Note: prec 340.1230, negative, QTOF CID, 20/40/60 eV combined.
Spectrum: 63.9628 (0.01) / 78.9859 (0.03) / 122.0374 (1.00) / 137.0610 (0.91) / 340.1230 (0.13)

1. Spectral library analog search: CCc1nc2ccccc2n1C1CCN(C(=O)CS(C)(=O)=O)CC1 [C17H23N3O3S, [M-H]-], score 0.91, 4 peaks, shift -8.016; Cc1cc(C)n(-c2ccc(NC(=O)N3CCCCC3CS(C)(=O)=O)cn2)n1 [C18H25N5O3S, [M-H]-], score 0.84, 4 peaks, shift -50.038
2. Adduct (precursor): [M-H]-
3. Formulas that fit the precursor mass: C16H23NO5S (+1.7 ppm), C12H22F2N3O4P (-3.9 ppm), C12H16F5N5O (+8.1 ppm); 53 CHNOPSFCl formulas within 10 ppm
4. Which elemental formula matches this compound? C16H23NO5S
5. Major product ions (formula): 137.0610 C8H9O2-, 122.0374 C7H6O2-
6. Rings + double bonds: 6
7. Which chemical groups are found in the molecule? amide, sulfone, methoxy, benzene ring
8. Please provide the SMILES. COc1cc(C)ccc1OCCC(=O)NC1(C)CCS(=O)(=O)C1
